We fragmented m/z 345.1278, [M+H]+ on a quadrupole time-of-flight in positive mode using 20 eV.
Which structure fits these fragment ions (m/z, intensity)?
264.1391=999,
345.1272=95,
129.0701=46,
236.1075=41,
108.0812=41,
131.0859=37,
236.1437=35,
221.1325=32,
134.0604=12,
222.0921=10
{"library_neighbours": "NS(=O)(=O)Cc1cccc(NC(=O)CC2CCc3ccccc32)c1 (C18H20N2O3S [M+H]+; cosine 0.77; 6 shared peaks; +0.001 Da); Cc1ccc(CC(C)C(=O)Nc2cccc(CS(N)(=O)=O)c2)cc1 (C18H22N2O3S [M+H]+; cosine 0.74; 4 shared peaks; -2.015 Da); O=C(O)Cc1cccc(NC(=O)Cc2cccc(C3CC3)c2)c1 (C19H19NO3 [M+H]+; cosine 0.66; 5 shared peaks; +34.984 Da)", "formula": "C18H20N2O3S", "fragments": "264.1391 C18H18NO+; 236.1075 C16H14NO+; 131.0859 C10H11+; 129.0701 C10H9+; 108.0812 C7H10N+", "rdbe": "10", "smiles": "NS(=O)(=O)Cc1cccc(NC(=O)C2CCCc3ccccc32)c1"}
